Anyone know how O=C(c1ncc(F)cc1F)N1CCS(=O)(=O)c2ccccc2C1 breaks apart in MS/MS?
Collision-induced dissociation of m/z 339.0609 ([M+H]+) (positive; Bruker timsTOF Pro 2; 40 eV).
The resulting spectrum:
major [over 30%]: 114.015,141.026,142.011,185.052
moderate [5 to 30%]: 152.021,160.023
Collision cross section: 166.8
